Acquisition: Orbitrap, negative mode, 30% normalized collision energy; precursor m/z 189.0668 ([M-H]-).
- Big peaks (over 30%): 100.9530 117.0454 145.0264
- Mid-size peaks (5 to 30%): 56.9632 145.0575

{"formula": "C10H10N2O2", "fragments": "117.0454 C7H5N2-", "smiles": "CC(C(=O)O)n1cnc2ccccc21"}
